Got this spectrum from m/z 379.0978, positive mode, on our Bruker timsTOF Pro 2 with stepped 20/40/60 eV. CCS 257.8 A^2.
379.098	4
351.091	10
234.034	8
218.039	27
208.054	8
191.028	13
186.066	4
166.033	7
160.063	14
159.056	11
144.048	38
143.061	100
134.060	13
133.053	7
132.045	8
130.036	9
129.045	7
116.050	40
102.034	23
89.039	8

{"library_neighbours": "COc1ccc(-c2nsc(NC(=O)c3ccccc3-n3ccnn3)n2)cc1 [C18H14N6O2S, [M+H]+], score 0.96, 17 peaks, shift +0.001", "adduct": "[M+H]+", "formula": "C18H14N6O2S", "groups": "amide; methoxy; benzene ring", "smiles": "COc1cccc(-c2nsc(NC(=O)c3ccccc3-n3ccnn3)n2)c1"}
